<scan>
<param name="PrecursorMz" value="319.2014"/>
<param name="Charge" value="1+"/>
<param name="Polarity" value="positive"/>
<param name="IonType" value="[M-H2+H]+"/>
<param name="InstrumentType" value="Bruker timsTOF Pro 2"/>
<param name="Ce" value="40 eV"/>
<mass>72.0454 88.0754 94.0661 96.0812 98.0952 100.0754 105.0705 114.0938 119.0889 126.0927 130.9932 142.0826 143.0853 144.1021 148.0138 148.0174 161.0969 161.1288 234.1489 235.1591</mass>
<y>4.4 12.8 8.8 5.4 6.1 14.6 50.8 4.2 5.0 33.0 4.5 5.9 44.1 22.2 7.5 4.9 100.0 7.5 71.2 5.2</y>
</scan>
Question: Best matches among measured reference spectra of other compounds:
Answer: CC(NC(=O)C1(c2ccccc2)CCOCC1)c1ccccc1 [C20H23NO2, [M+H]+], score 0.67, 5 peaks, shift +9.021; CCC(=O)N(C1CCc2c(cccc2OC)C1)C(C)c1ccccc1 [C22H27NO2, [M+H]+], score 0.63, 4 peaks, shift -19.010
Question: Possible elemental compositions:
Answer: C18H28N2O3 (-0.7 ppm), C17H33ClO3 (-6.4 ppm), C18H28F4 (-9.2 ppm); 15 CHNOPSFCl formulas within 10 ppm
Question: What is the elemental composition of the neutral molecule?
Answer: C18H28N2O3
Question: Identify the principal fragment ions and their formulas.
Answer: 234.1489 C14H20NO2+; 161.0969 C11H13O+; 143.0853 C11H11+; 126.0927 C7H12NO+; 105.0705 C8H9+
Question: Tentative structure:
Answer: Cc1ccc(CCCC(=O)NCC(O)CN2CCOCC2)cc1
